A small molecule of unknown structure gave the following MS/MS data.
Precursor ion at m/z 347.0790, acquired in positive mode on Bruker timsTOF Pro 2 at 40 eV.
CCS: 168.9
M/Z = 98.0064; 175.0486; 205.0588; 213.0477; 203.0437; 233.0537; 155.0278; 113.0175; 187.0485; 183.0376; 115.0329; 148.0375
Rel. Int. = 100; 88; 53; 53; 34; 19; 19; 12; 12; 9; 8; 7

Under [M+H]+, neutral M equals 347.0790 - 1.0073 = 346.0717 Da.
10 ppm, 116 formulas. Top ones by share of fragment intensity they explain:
C16H15FN4S2 -1.4 ppm, 100%
C10H14F4N4O3S -1.6 ppm, 100%
C13H13F3N4O2S +1.7 ppm, 100%
C11H16ClN6O3P +2.1 ppm, 100%
Fragment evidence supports C13H13F3N4O2S and C16H15FN4S2 equally; accepted formula C13H13F3N4O2S at +1.7 ppm with RDBE 8.
Peak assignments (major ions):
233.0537 C9H8F3N2O2+, loss of C4H6N2S
205.0588 C8H8F3N2O+, loss of C5H6N2OS
203.0437 C8H6F3N2O+, loss of C5H8N2OS
187.0485 C8H6F3N2+, loss of C5H8N2O2S
175.0486 C7H6F3N2+, loss of C6H8N2O2S
155.0278 C6H7N2OS+, loss of C7H7F3N2O
115.0329 C4H7N2S+, loss of C9H7F3N2O2
98.0064 C4H4NS+, loss of C9H10F3N3O2
Verdict: O=C(Cn1nc(C(F)(F)F)c2c1CCOC2)NCc1nccs1 (formula C13H13F3N4O2S).
